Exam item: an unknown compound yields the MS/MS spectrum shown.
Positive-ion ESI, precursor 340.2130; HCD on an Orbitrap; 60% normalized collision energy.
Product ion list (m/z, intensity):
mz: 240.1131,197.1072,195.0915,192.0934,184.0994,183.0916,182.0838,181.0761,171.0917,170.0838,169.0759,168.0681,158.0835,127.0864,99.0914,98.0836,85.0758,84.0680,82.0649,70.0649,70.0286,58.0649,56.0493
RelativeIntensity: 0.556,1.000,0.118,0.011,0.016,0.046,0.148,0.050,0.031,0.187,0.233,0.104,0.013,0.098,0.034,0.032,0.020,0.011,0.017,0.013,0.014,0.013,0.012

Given [M+H]+, one obtains M = 340.2130 - 1.0073 = 339.2057 Da.
With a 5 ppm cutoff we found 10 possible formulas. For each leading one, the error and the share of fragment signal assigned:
C19H25N5O -0.6 ppm, 100%
C11H29N7O3S +1.4 ppm, 10%
C11H27ClFN9 -1.4 ppm, 26%
C14H25F4N5 +3.3 ppm, 6%
C16H26FN5O2 -3.9 ppm, 27%
C19H25N5O (-0.6 ppm, RDBE 10) gives the best fit to the product ions.
Fragments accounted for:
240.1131 C14H14N3O+, loss of C5H12N2
197.1072 C13H13N2+, loss of C6H13N3O
195.0915 C13H11N2+, loss of C6H15N3O
182.0838 C12H10N2+, loss of C7H16N3O
170.0838 C11H10N2+, loss of C8H16N3O
169.0759 C11H9N2+, loss of C8H17N3O
168.0681 C11H8N2+, loss of C8H18N3O
Structural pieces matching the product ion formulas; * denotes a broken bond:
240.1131 *C(=O)N1CCC(c2ccc3cccnc3n2)CC1
197.1072 *CCC(CC*)c1ccc2cccnc2n1
195.0915 *CCC(CC*)c1ccc2cccnc2n1
What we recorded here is 2-[1-(4-methylpiperazine-1-carbonyl)piperidin-4-yl]-1,8-naphthyridine, with formula C19H25N5O and SMILES CN1CCN(C(=O)N2CCC(c3ccc4cccnc4n3)CC2)CC1.
